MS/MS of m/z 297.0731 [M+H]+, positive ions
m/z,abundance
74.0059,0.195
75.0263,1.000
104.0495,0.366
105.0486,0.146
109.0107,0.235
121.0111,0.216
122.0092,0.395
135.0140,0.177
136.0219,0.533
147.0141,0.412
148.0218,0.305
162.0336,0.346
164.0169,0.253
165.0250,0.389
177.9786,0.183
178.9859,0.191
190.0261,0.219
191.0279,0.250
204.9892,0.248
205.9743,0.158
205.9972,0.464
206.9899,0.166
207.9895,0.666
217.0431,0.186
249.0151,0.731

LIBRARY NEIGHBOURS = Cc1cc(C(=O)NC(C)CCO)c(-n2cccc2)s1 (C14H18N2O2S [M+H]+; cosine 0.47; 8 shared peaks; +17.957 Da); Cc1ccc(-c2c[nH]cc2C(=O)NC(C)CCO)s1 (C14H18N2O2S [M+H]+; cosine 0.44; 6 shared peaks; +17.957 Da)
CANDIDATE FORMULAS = C13H16N2O2S2 (+1.7 ppm), C9H16N2O7S (-6.7 ppm), C11H15F3N2S2 (+10.0 ppm); 60 CHNOPSFCl formulas within 10 ppm
FORMULA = C13H16N2O2S2
SMILES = COCCn1c(SC)nc2sc3c(c2c1=O)CCC3
INSTRUMENT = Bruker timsTOF Pro 2
COLLISION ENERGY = 60 eV
CCS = 162.7
